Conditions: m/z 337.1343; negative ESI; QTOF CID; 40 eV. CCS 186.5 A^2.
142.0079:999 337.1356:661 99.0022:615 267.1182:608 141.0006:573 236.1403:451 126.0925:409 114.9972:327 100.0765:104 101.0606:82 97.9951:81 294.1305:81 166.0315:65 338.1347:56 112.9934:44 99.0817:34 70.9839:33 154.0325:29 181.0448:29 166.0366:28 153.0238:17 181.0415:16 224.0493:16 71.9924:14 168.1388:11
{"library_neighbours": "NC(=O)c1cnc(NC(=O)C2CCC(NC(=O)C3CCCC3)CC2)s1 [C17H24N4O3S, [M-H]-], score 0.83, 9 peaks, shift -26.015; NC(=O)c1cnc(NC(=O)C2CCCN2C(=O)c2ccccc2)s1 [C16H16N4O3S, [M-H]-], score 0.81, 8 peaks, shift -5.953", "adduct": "[M-H]-", "neutral_mass": "338.1413", "formula": "C15H22N4O3S", "fragments": "294.1305 C14H20N3O2S-, 142.0079 C4H4N3OS-, 126.0925 C7H12NO-, 100.0765 C5H10NO-, 99.0817 C6H11O-, 99.0022 C3H3N2S-, 97.9951 C3H2N2S-", "neutral_losses": "CHNO (isocyanic acid) to 294.1305", "smiles": "CC(C)(C)C(=O)N1CCCC(C(=O)Nc2ncc(C(N)=O)s2)C1"}
